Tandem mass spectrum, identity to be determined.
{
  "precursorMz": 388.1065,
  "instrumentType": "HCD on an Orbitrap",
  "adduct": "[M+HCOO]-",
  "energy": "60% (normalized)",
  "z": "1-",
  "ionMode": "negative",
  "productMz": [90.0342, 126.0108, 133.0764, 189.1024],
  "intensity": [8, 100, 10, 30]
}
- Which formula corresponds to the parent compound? C18H18ClN3O2
- Any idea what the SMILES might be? C1CCN(c2cccc(NC(=O)Nc3ccccc3Cl)c2)C(=O)C1
